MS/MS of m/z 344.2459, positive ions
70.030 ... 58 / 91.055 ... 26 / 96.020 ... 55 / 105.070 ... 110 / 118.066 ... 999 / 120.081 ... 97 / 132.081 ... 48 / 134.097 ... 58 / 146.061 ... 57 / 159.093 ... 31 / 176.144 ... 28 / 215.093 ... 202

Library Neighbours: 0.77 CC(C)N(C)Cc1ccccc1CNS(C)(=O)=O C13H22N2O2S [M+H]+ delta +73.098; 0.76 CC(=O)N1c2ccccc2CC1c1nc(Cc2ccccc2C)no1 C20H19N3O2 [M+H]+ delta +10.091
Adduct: [M+H]+
Candidate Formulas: C17H34N3O2P (-0.7 ppm), C19H29N5O (+4.1 ppm), C16H33N5OS (-5.7 ppm), C18H33NO5 (+8.0 ppm); 11 CHNOPSFCl formulas within 10 ppm
Formula: C19H29N5O
Fragments: 215.093 C11H11N4O+; 146.061 C9H8NO+; 134.097 C9H12N+; 132.081 C9H10N+; 120.081 C8H10N+; 118.066 C8H8N+; 105.070 C8H9+; 96.020 C3H2N3O+
Groups: amide; tertiary amine; benzene ring
Smiles: CC(C)N(C)Cc1ccccc1CNC(=O)c1cn(C(C)(C)C)nn1
Instrument: Bruker timsTOF Pro 2
Collision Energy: 40 eV
